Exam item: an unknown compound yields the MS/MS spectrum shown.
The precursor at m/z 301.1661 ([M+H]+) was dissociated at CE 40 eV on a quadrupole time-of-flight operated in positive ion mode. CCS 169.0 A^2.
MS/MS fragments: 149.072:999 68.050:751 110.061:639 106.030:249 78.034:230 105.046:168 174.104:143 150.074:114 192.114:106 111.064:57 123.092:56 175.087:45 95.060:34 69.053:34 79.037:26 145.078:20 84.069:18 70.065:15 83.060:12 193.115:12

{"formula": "C16H20N4O2", "smiles": "Cc1noc(C)c1CN1CCN(C(=O)c2ccccn2)CC1"}
